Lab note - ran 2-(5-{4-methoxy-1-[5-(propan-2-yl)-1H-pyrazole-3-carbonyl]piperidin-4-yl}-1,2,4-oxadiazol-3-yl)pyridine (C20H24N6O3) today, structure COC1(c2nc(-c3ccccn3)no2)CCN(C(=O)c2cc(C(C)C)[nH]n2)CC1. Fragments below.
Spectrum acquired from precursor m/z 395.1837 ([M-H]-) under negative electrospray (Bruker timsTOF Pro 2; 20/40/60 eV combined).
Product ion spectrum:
large (>30%): 363.1584 [C19H19N6O2-]	395.1838 [C20H23N6O3-]
medium (5-30%): 109.0775 [C6H9N2-]	118.0410 [C6H4N3-]	152.0827 [C7H10N3O-]	216.1141 [C12H14N3O-]	320.1516
small (<5%): 178.0983 [C9H12N3O-]	184.0882 [C11H10N3-]	198.0673 [C11H8N3O-]	227.0942 [C12H11N4O-]	259.1202 [C13H15N4O2-]
CCS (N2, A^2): 209.7
